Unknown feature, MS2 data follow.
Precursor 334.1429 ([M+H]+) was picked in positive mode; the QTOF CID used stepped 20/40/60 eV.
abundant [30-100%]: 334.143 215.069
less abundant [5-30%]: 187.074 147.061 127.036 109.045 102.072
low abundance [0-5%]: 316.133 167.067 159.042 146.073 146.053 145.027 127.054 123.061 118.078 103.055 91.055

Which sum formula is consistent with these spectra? C16H19F4NO2
Substructures: amide, alcohol, benzene ring, pyrrolidine, trifluoromethyl
Library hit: [(2S,4S)-4-fluoro-1-[4-(1,1,1-trifluoro-2-methylpropan-2-yl)benzoyl]pyrrolidin-2-yl]methanol
Tentative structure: CC(C)(c1ccc(C(=O)N2CC(F)CC2CO)cc1)C(F)(F)F
